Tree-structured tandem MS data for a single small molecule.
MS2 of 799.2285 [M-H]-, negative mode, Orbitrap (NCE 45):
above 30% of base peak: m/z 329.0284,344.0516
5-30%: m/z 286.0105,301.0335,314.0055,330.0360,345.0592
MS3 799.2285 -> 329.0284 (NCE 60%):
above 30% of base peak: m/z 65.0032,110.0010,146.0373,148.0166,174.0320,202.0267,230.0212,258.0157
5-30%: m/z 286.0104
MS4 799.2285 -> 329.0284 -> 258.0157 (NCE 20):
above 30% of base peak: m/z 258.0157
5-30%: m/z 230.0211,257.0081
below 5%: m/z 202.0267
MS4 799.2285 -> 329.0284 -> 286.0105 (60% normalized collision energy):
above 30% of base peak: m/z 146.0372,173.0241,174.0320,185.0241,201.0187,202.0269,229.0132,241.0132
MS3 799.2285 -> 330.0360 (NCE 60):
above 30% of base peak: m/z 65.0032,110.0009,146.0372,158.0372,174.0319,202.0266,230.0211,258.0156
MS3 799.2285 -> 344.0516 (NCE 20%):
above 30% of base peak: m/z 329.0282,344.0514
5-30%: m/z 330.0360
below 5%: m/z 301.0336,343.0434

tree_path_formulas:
C35H43O21- -(C19H34O13)-> C16H9O8- -(C2H3O)-> C14H6O7-
C35H43O21- -(C19H33O13)-> C16H10O8-
C35H43O21- -(C18H31O13)-> C17H12O8-
FORMULA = C35H44O21
SMILES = CC1OC(OCC2OC(Oc3c(-c4ccc(O)c(OC)c4)oc4cc(O)c(OC)c(O)c4c3=O)C(OC3OC(C)C(O)C(O)C3O)C(O)C2O)C(O)C(O)C1O
